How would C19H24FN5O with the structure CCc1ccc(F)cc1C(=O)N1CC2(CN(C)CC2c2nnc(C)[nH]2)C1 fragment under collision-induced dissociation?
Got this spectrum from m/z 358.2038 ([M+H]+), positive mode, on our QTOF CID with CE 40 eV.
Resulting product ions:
[151.0558, 100], [179.1296, 20], [148.0874, 19], [133.0451, 14], [109.0452, 13], [136.0875, 11], [103.0547, 8], [123.0609, 8]
